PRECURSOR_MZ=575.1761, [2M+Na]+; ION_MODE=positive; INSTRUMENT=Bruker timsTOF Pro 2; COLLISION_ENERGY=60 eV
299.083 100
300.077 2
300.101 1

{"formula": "C14H16N2O2S", "precursor_ion": "C28H32N4NaO4S2+", "fragments": "299.083 C14H16N2NaO2S+"}
